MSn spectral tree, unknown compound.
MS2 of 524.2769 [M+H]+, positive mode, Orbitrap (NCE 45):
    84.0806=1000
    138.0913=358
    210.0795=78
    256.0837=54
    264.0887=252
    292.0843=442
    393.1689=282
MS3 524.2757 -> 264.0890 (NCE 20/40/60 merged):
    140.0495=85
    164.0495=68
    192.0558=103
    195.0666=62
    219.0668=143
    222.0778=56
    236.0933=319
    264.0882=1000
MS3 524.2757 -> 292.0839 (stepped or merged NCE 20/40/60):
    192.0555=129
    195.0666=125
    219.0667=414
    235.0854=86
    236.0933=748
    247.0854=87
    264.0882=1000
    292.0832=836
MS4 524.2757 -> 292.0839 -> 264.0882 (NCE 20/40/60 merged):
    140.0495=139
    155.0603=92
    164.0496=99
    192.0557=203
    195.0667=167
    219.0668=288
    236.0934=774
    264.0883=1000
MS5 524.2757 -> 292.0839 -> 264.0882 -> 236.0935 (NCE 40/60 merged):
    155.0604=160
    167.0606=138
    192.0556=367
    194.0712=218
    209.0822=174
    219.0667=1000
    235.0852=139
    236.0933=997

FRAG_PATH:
C30H34N7O2+ -(C16H24N2O)-> C14H10N5O+
Question: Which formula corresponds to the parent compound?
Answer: C30H33N7O2
Question: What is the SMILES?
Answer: Cc1cc(NC(=O)c2cccc(-c3nn(C4CCCN(C(=O)C=C)C4)c4ncnc(N)c34)c2)ccc1C(C)C
